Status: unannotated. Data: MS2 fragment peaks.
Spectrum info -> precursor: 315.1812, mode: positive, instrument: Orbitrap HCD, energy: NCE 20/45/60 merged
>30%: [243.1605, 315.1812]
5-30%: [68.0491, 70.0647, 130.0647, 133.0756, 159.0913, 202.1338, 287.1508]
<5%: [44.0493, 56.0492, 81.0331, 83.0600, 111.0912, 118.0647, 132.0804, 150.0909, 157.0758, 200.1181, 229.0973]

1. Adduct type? [M+H]+
2. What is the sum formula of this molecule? C17H22N4O2
3. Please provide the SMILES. CCOC(=O)N1CCN(c2cc(C)nn2-c2ccccc2)CC1
